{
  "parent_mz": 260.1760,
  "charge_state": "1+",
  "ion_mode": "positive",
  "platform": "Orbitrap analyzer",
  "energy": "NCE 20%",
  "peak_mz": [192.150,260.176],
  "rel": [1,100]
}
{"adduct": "[M+H]+", "candidate_formulas": "C15H21N3O (+1.0 ppm), C12H22FN3O2 (-3.4 ppm)", "formula": "C15H21N3O", "groups": "amide; pyridine; pyrrolidine", "smiles": "Cc1cc(CNC(=O)C2CC2)cc(N2CCCC2)n1"}
